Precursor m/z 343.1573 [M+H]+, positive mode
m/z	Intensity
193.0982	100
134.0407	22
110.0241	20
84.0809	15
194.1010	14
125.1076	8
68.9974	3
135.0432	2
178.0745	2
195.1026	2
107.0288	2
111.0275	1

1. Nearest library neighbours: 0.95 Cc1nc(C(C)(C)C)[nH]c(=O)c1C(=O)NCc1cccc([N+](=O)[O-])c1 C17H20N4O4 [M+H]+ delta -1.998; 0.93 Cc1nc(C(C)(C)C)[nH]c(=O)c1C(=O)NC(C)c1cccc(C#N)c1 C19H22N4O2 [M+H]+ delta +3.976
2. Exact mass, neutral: 342.1492
3. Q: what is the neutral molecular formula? C18H19FN4O2
4. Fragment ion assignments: 193.0982 C10H13N2O2+; 134.0407 C8H5FN+; 125.1076 C7H13N2+
5. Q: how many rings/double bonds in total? 11
6. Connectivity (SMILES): Cc1nc(C(C)(C)C)[nH]c(=O)c1C(=O)NCc1ccc(C#N)cc1F
7. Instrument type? Bruker timsTOF Pro 2
8. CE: 40 eV
9. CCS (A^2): 190.9
